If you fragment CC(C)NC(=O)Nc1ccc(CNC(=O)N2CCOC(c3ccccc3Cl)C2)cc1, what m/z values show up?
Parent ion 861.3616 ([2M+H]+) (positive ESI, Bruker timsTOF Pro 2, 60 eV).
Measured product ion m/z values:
intense at m/z 106.066	179.119	191.119.
moderate at m/z 94.059	198.068.
Collision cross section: 283.9
